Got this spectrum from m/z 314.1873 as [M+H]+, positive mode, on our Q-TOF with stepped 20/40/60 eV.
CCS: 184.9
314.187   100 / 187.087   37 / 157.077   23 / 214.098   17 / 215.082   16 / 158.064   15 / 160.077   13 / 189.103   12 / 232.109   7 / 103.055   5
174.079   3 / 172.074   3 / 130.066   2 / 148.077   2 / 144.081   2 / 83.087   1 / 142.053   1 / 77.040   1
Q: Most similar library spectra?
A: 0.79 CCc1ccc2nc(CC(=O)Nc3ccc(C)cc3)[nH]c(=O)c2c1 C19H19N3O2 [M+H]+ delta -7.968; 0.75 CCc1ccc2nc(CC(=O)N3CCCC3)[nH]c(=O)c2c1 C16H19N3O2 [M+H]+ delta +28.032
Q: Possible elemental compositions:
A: C11H23N9S (+1.0 ppm), C10H25ClFN7O (+2.3 ppm), C18H23N3O2 (+3.2 ppm), C10H28ClN7S (-4.9 ppm); 26 CHNOPSFCl formulas within 10 ppm
Q: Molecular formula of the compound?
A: C18H23N3O2
Q: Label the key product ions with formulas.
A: 215.082 C12H11N2O2+; 214.098 C12H12N3O+; 189.103 C11H13N2O+; 187.087 C11H11N2O+; 157.077 C10H9N2+
Q: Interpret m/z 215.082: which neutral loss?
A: C6H13N
Q: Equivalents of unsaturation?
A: 9
Q: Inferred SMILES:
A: CCc1ccc2nc(CC(=O)NC3CCCCC3)[nH]c(=O)c2c1
